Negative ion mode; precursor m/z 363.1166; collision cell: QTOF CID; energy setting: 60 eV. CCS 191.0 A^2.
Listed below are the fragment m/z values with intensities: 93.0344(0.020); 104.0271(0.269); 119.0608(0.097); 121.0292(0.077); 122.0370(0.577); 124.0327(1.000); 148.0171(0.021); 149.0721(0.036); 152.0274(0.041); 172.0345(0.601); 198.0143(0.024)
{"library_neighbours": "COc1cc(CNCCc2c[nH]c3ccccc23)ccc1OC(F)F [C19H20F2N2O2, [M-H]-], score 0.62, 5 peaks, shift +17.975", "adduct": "[M-H]-", "formula": "C18H18F2N2O4", "smiles": "COc1ccc(CC(=O)Nc2cnc3c(c2)COCC3)cc1OC(F)F", "name": "2-[3-(difluoromethoxy)-4-methoxyphenyl]-N-{5H,7H,8H-pyrano[4,3-b]pyridin-3-yl}acetamide"}
